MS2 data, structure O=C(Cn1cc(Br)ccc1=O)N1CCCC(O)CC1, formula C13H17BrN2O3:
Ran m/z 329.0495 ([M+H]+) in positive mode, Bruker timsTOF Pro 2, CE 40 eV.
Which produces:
strong (>30%): 185.956 213.950 157.961
medium (5-30%): 116.108 98.097
weak (<5%): 155.945
